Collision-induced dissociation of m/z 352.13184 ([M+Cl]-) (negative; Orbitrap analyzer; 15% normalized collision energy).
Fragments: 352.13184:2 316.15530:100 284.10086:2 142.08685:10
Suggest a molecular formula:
C18H23NO4
Which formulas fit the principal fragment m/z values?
316.15530 C18H22NO4-; 142.08685 C7H12NO2-
Structure, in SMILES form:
CC1CC(C(=O)O)CN(C(=O)Cc2ccc3c(c2)CCCO3)C1
